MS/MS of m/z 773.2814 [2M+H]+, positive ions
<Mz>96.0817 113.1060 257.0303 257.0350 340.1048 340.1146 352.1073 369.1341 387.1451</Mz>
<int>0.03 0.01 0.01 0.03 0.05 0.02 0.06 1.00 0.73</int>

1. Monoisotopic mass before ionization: 386.1366
2. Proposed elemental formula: C17H18F4N4O2
3. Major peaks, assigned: 96.0817 C6H10N+
4. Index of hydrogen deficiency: 9
5. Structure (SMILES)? NCC1(O)CCN(C(=O)c2cnn(-c3ccccc3F)c2C(F)(F)F)CC1
6. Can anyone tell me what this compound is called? 4-(aminomethyl)-1-[1-(2-fluorophenyl)-5-(trifluoromethyl)-1H-pyrazole-4-carbonyl]piperidin-4-ol
7. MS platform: Bruker timsTOF Pro 2
8. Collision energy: 40 eV
9. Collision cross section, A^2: 265.8
